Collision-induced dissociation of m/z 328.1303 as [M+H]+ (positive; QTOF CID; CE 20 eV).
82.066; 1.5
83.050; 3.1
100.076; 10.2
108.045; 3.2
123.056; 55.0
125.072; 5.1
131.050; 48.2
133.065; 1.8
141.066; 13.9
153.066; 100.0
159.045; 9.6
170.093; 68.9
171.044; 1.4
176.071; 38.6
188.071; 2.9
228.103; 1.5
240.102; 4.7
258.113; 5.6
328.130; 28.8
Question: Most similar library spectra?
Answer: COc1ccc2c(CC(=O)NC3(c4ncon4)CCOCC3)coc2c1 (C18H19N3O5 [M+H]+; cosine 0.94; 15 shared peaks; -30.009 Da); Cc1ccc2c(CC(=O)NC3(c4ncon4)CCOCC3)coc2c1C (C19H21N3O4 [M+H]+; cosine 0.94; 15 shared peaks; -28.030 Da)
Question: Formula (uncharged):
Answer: C17H17N3O4
Question: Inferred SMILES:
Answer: O=C(Cc1coc2ccccc12)NC1(c2ncon2)CCOCC1
